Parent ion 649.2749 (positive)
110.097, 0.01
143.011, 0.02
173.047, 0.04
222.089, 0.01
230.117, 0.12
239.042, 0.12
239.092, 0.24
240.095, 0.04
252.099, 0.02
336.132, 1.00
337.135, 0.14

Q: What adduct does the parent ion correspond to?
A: [2M+Na]+
Q: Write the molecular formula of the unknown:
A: C17H19N3O3
Q: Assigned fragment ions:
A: 336.132 C17H19N3NaO3+; 239.042 C11H8N2NaO3+; 230.117 C14H16NO2+
Q: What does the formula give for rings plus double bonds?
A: 10
Q: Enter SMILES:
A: Cc1nc(COc2ccccc2C(=O)N2CC3CCC2C3)no1
Q: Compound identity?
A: 2-{2-[(5-methyl-1,2,4-oxadiazol-3-yl)methoxy]benzoyl}-2-azabicyclo[2.2.1]heptane
Q: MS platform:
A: Bruker timsTOF Pro 2
Q: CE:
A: 60 eV
Q: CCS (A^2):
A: 244.6
